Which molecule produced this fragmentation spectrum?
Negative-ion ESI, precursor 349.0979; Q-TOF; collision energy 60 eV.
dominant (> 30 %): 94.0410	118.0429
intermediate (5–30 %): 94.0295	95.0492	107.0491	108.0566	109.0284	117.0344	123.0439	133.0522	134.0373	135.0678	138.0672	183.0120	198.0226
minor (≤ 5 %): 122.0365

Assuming [M-H]-, subtracting the adduct gives 349.0979 + 1.0073 = 350.1052 Da for the neutral.
Taking C15H18N4O4S from the 101 candidates at 10 ppm (+0.9 ppm error, RDBE 9).
Consistent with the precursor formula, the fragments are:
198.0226 C8H8NO3S-, loss of C7H9N3O
183.0120 C8H7O3S-, loss of C7H10N4O
138.0672 C6H8N3O-, loss of C9H9NO3S
135.0678 C6H7N4-, loss of C9H10O4S
134.0373 C6H4N3O-, loss of C9H13NO3S
133.0522 C6H5N4-, loss of C9H12O4S
108.0566 C5H6N3-, loss of C10H11NO4S
107.0491 C7H7O-, loss of C8H10N4O3S
94.0410 C4H4N3-, loss of C11H13NO4S
Cleavage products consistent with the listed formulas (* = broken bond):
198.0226 *N(*)S(=O)(=O)c1ccc2c(c1)CCO2
183.0120 *S(=O)(=O)c1ccc2c(c1)CCO2
135.0678 *C1CN(*)CC1c1c[nH]nn1
133.0522 *C1CN(*)CC1c1c[nH]nn1
The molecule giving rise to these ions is COC1CN(S(=O)(=O)c2ccc3c(c2)CCO3)CC1c1c[nH]nn1 (C15H18N4O4S).
